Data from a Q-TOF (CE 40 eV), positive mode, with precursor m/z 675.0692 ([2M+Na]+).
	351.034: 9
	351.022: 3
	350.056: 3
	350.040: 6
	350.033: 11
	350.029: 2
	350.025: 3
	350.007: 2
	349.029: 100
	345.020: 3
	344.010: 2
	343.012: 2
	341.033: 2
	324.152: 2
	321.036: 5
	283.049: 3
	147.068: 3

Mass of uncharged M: 326.0395. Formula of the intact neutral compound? C13H14N2O4S2. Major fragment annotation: 349.029 C13H14N2NaO4S2+.
